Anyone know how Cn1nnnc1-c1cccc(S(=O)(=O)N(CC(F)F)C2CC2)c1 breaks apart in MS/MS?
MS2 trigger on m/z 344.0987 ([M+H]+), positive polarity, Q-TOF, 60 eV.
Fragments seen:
76.031  9% | 77.039  12% | 89.039  5% | 90.047  11% | 102.034  3% | 103.042  27%
116.051  8% | 117.058  100%
CCS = 172.9
